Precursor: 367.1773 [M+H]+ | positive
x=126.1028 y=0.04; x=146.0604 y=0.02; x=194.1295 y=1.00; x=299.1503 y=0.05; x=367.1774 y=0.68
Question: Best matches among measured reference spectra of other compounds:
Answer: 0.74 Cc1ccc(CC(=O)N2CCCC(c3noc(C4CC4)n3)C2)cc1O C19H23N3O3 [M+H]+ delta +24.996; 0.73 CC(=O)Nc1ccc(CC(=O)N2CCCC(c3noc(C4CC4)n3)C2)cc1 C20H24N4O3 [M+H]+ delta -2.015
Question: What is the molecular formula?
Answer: C20H22N4O3
Question: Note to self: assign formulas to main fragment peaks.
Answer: 299.1503 C16H19N4O2+, 194.1295 C10H16N3O+, 126.1028 C6H12N3+
Question: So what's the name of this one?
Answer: 6-{2-[3-(5-cyclopropyl-1,2,4-oxadiazol-3-yl)piperidin-1-yl]-2-oxoethyl}-2,3-dihydro-1H-indol-2-one
Question: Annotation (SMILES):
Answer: O=C1Cc2ccc(CC(=O)N3CCCC(c4noc(C5CC5)n4)C3)cc2N1
Question: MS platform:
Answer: Bruker timsTOF Pro 2
Question: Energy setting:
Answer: 20 eV
Question: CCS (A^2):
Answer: 185.9
